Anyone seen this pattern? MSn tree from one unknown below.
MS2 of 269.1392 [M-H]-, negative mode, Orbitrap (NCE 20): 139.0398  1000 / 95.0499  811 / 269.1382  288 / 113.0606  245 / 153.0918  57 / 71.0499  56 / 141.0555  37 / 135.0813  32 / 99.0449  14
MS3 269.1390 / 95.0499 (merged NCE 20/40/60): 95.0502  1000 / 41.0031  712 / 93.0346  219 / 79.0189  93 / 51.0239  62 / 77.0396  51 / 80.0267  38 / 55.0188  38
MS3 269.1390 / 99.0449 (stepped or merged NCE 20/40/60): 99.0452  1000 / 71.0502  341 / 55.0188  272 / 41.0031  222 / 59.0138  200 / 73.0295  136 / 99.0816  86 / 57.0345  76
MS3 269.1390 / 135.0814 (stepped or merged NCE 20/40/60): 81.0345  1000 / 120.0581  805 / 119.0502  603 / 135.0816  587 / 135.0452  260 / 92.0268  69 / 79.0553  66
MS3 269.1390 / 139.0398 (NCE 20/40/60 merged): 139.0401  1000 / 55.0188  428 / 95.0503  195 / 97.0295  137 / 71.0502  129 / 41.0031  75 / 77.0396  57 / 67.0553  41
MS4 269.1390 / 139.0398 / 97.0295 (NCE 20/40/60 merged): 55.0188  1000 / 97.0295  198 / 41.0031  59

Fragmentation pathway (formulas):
C14H21O5-, minus C8H14O4 gives C6H7O-
C14H21O5-, minus C9H14O3 gives C5H7O2-
C14H21O5-, minus C5H10O4 gives C9H11O-
C14H21O5-, minus C7H14O2 gives C7H7O3-, minus C2H2O gives C5H5O2-
Formula	C14H22O5
Smiles	Cc1c(O)cc(CC(O)C(C)C(O)C(C)C)oc1=O
